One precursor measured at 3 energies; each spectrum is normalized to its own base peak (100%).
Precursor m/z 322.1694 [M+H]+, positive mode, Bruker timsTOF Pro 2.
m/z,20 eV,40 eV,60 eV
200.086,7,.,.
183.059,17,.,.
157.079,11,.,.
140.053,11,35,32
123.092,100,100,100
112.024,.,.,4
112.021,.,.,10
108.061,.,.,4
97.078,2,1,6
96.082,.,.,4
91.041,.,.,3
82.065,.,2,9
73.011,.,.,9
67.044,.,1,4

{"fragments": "183.059 C8H11N2OS+; 157.079 C7H13N2S+; 140.053 C7H10NS+; 123.092 C7H11N2+; 112.021 C5H6NS+", "formula": "C15H23N5OS", "smiles": "CCC(NC(=O)NC(C)c1cn(C)nc1C)c1nc(C)cs1"}
